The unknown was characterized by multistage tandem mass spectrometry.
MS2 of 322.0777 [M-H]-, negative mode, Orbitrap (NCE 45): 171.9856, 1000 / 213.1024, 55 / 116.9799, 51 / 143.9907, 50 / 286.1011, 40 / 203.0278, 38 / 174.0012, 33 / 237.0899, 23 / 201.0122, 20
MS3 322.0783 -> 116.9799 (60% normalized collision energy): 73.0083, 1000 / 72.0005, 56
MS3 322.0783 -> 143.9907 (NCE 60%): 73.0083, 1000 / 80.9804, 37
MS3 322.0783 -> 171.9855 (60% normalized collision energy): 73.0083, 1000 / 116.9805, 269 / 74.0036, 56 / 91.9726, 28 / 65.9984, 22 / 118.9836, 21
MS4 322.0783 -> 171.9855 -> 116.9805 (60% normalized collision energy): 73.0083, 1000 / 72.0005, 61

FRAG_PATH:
C15H17ClN3OS- -(C7H15ClN2O)-> C8H2NS-
C15H17ClN3OS- -(C6H15ClN2)-> C9H2NOS- -(C2HNO)-> C7HS-
Which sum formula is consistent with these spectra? C15H18ClN3OS. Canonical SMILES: CNC1CCCN(C(=O)c2c[nH]cc2-c2ccc(Cl)s2)C1.
